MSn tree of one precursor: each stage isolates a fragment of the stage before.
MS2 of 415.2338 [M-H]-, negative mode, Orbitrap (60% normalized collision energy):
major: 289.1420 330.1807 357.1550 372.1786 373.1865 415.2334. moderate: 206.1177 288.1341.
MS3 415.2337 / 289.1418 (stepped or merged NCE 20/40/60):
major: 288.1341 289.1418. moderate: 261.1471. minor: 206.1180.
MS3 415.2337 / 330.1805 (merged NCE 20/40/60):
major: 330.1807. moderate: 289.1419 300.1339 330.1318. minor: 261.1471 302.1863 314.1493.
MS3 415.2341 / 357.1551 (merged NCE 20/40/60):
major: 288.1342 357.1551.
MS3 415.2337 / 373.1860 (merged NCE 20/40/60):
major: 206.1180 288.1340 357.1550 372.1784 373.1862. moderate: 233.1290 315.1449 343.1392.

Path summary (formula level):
C22H31N4O4-, minus C4H10 gives C18H21N4O4-
C22H31N4O4-, minus C3H6 gives C19H25N4O4-
1. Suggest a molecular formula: C22H32N4O4
2. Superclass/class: Organoheterocyclic compounds > Imidazopyrimidines > Purines and purine derivatives
3. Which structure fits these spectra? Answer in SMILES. CCCn1c(=O)c2[nH]c(C34CCC(CCC(=O)O)(CC3)CC4)nc2n(CCC)c1=O
4. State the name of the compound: Tonapofylline
